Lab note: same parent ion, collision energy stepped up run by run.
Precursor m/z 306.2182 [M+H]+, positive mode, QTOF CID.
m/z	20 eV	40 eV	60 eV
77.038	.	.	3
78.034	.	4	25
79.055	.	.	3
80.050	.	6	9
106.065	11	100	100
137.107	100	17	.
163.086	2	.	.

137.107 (C8H13N2+) dominates at low energy and 106.065 (C7H8N+) at high energy.
1. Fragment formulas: 137.107 C8H13N2+, 106.065 C7H8N+, 78.034 C5H4N+
2. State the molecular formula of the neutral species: C17H27N3O2
3. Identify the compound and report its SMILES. CCOC1CC(NC(=O)N(C)C(C)c2ccccn2)C1(C)C
4. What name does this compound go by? 3-(3-ethoxy-2,2-dimethylcyclobutyl)-1-methyl-1-[1-(pyridin-2-yl)ethyl]urea
